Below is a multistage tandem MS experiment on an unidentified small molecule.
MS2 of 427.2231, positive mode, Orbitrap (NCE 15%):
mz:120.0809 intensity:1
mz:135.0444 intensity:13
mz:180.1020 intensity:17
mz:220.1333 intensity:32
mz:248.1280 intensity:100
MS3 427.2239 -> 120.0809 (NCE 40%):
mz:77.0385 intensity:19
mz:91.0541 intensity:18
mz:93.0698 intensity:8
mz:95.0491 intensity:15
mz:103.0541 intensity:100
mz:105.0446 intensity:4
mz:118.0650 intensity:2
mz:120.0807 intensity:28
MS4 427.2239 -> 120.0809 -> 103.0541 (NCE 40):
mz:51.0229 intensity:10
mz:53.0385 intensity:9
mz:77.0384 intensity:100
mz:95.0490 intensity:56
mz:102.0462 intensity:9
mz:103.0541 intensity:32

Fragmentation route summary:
C24H31N2O5+ -(C16H21NO5)-> C8H10N+ -(H3N)-> C8H7+
Adduct	[M+H]+
Formula	C24H30N2O5
Smiles	COC(=O)C(Cc1ccccc1)NC(=O)C(CC(C)C)NC(=O)c1ccc(OC)cc1
